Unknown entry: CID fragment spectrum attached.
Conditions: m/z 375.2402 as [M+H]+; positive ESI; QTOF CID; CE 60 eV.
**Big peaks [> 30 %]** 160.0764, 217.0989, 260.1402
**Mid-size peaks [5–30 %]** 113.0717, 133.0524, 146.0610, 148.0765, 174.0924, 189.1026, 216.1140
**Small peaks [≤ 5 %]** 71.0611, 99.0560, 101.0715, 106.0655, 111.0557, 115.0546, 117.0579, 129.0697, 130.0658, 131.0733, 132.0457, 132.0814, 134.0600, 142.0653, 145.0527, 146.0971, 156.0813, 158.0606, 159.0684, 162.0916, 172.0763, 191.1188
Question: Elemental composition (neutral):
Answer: C20H30N4O3
Question: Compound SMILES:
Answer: CC1(C)COCCN1CCNC(=O)N1CC2CC(C1)c1cccc(=O)n1C2
